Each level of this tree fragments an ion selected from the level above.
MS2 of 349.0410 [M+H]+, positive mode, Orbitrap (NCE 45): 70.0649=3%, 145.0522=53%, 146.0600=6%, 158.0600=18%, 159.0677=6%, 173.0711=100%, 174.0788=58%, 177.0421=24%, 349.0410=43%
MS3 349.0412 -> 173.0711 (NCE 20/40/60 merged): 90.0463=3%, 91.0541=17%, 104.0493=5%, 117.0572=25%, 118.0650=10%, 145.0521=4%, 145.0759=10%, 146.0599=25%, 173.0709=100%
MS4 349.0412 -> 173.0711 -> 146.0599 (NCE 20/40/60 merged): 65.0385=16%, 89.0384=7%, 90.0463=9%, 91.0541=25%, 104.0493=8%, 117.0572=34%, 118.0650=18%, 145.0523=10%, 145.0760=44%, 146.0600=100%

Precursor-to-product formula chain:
C16H14ClN2O3S+ -(C6H5ClO2S)-> C10H9N2O+ -(CHN)-> C9H8NO+
FORMULA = C16H13ClN2O3S
SMILES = O=S(=O)(NCc1cncc(-c2ccco2)c1)c1ccccc1Cl
